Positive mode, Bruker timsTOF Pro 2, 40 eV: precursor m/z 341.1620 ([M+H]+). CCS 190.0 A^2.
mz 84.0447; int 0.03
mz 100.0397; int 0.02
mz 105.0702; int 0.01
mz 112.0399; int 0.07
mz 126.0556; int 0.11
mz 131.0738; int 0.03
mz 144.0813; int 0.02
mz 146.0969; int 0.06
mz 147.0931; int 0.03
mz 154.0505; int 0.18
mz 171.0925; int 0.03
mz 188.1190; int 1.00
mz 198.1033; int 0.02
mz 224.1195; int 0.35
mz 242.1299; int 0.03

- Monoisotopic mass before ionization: 340.1535
- Write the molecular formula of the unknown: C18H20N4O3
- For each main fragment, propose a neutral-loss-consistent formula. 224.1195 C14H14N3+, 188.1190 C11H14N3+, 171.0925 C11H11N2+, 154.0505 C7H8NO3+, 126.0556 C6H8NO2+, 112.0399 C5H6NO2+, 84.0447 C4H6NO+
- Calculate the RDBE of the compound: 11
- Structure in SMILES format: Cc1cc(C)cc(-c2cc(NC(=O)CCN3C(=O)CCC3=O)[nH]n2)c1
- State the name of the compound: N-[3-(3,5-dimethylphenyl)-1H-pyrazol-5-yl]-3-(2,5-dioxopyrrolidin-1-yl)propanamide
